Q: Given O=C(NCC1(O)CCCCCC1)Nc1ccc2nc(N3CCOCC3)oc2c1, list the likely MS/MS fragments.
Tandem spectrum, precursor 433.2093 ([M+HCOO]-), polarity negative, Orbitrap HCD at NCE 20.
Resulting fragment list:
strong (>30%): 168.102 [C9H14NO2-] 387.203 [C20H27N4O4-]
medium (5-30%): 44.998
weak (<5%): 41.998 [CNO-] 218.093 [C11H12N3O2-]
